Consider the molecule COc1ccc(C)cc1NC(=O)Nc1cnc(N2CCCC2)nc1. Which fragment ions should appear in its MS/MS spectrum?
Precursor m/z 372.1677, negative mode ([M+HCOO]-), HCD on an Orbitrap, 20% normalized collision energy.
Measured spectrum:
44.9976/6.7%; 121.0526/9.7% (C5H5N4-); 136.0760/67.3%; 163.0980/100.0%; 326.1611/75.2% (C17H20N5O2-)
